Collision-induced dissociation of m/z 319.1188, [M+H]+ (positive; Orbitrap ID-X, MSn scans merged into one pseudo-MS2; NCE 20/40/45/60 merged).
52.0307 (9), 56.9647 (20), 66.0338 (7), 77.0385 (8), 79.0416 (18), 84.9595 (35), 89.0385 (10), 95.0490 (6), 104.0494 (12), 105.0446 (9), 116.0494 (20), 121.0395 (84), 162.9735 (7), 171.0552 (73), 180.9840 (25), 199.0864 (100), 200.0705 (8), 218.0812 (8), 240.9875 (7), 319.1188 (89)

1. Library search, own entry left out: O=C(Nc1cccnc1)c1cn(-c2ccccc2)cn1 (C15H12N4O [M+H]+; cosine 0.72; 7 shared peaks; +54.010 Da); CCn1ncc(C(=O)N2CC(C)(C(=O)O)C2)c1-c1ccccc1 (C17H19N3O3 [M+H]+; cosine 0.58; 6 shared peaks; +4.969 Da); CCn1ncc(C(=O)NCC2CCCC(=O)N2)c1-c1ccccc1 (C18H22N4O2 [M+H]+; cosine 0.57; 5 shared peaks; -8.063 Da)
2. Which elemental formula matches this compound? C18H14N4O2
3. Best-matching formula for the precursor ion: C18H15N4O2+
4. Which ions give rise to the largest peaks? 116.0494 C8H6N+, 79.0416 C5H5N+, 77.0385 C6H5+
5. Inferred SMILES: CCn1cc(-c2nc(-c3ccncc3)no2)c(=O)c2ccccc21
